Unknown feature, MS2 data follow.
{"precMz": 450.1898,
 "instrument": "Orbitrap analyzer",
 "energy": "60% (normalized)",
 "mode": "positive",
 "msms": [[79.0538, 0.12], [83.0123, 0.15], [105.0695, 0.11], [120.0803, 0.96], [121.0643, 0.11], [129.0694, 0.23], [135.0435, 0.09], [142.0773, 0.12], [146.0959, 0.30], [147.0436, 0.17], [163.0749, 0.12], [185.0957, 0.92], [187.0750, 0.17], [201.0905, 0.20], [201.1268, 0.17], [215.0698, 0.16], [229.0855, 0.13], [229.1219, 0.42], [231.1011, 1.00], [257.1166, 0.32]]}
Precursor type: [M+H]+. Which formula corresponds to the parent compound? C26H27NO6. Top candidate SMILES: Cc1c(OC(C)C(=O)NC(Cc2ccccc2)C(=O)O)ccc2c3c(c(=O)oc12)CCCC3.
